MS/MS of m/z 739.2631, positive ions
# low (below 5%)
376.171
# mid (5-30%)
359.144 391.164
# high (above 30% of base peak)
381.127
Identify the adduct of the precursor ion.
[2M+Na]+
Neutral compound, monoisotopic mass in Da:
358.1365
Predicted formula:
C14H17F3N6O2
MS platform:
Bruker timsTOF Pro 2
Which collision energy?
20 eV
Collision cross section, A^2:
246.3
